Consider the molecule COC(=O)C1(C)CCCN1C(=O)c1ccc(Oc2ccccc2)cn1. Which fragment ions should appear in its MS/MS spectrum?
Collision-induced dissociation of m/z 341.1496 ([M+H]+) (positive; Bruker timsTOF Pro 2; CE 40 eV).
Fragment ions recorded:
above 30% of base peak:
170.061 [C11H8NO+]
5-30%:
115.055, 188.071 [C11H10NO2+], 198.056 [C12H8NO2+]
below 5%:
142.066 [C10H8N+]
Collision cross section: 182.9
